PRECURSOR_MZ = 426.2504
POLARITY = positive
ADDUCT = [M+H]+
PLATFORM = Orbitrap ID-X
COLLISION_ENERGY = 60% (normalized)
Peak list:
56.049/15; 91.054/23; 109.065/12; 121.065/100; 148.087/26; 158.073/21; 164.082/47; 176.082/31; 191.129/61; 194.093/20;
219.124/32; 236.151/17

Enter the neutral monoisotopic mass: 425.2427
What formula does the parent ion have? C23H32N5O3+
Base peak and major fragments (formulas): 219.124 C11H15N4O+, 191.129 C10H15N4+, 176.082 C9H10N3O+, 164.082 C8H10N3O+, 158.073 C11H10O+, 148.087 C8H10N3+, 121.065 C8H9O+, 91.054 C7H7+
What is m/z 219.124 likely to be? C11H15N4O+
Going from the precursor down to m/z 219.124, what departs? C12H17NO2
What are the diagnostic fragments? 91.054 = benzyl/tropylium
Anyone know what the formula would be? C23H31N5O3
Equivalents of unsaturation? 11
Moieties: amide; methoxy; aniline nitrogen; benzene ring; piperazine
Which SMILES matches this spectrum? COc1ccccc1CC(C)CC(=O)N1CCN(c2nnc(C)c(C)c2C(N)=O)CC1
